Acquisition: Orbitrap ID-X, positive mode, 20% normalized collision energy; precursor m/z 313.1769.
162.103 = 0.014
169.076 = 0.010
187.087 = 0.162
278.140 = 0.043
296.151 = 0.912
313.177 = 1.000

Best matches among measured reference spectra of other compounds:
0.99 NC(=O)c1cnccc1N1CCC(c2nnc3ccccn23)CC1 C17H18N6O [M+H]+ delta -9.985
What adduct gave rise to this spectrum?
[M+H]+
Candidate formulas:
C12H25FN2O6 (-0.1 ppm), C16H20N6O (-0.8 ppm), C13H29FN2OS2 (-2.9 ppm); 15 CHNOPSFCl formulas within 5 ppm
Write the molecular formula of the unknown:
C16H20N6O
Molecular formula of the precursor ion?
C16H21N6O+
2D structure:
NC(=O)c1cnccc1N1CCC(c2nnc3n2CCC3)CC1
